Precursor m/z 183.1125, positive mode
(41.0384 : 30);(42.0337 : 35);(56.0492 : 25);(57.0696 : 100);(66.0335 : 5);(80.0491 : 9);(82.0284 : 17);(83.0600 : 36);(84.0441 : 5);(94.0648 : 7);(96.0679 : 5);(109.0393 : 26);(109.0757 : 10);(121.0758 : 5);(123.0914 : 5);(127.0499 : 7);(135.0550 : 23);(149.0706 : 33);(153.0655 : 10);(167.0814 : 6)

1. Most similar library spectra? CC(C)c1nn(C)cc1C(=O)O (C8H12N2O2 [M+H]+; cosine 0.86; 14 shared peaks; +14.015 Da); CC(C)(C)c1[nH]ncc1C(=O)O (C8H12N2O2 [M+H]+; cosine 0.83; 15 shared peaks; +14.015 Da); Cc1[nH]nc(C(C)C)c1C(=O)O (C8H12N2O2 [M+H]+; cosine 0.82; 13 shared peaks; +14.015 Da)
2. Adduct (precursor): [M+H]+
3. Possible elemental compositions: C9H14N2O2 (-1.7 ppm), C4H15ClN6 (+3.0 ppm)
4. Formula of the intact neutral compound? C9H14N2O2
5. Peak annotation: 149.0706 C8H9N2O+; 83.0600 C4H7N2+; 57.0696 C4H9+
6. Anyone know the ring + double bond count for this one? 4
7. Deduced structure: Cn1cc(C(=O)O)c(C(C)(C)C)n1
8. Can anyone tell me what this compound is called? 3-tert-butyl-1-methyl-1H-pyrazole-4-carboxylic acid
9. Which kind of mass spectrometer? Orbitrap ID-X
10. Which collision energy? 60% (normalized)
